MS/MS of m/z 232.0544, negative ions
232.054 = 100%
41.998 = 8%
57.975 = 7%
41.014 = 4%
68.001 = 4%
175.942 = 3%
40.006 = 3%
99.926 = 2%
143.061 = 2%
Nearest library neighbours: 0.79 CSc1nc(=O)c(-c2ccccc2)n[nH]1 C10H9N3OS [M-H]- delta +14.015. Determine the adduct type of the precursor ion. [M-H]-. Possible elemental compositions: C9H13FNO3P (-0.1 ppm), C10H13ClFNO2 (-0.9 ppm), C11H11N3OS (-2.6 ppm), C5H14Cl2FN5 (+2.8 ppm); 9 CHNOPSFCl formulas within 5 ppm. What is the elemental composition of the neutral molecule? C11H11N3OS. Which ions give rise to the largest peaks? 41.998 CNO-. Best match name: 6-Benzyl-3-(methylsulfanyl)-1,2,4-triazin-5(2H)-one. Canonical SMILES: CSc1nc(=O)c(Cc2ccccc2)n[nH]1. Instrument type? Orbitrap ID-X. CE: merged NCE 20/45/60.
